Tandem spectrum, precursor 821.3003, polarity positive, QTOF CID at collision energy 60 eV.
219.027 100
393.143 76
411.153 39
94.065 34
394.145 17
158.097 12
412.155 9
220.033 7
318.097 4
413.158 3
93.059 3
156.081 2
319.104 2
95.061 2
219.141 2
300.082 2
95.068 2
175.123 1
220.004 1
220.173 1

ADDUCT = [2M+H]+
FORMULA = C23H23FN2O2S
GROUPS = amide, alcohol, benzene ring, pyridine, piperidine, thiophene, aryl fluoride
SMILES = Cc1cc(C(=O)N2CCC(O)(Cc3ccncc3)CC2)sc1-c1ccc(F)cc1
